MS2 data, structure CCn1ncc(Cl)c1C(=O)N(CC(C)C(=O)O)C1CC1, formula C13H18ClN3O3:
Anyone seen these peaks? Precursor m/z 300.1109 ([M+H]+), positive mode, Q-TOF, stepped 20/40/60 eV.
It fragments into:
                   mz    relative abundance
===========================================
              128.986                   999
              157.017                   764
              300.111                   360
              226.075                   213
              282.101                   136
               70.065                   134
               72.985                   118
              126.092                   114
              114.056                    97
              198.043                    43
               98.098                    33
               69.034                    33
              131.038                    32
              103.006                    32
               73.980                    22
CCS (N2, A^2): 163.5
